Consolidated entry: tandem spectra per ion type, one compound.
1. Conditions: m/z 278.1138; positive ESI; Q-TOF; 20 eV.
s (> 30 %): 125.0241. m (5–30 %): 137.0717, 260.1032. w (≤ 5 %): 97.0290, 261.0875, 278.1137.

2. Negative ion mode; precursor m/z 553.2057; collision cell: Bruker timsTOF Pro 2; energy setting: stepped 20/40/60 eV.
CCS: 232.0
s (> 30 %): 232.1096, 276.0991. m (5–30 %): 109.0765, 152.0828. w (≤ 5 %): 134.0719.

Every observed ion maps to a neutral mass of 277.1065 from 278.1138 as [M+H]+, 277.1065 from 553.2057 as [2M-H]-.
1. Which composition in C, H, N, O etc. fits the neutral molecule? C13H15N3O4
2. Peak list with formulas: from the [2M-H]- precursor, 276.0991 C13H14N3O4-; 232.1096 C12H14N3O2-; 152.0828 C7H10N3O-; 109.0765 C6H9N2-
3. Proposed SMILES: CC(C)c1cc(C(=O)NCc2ccc(C(=O)O)o2)n[nH]1
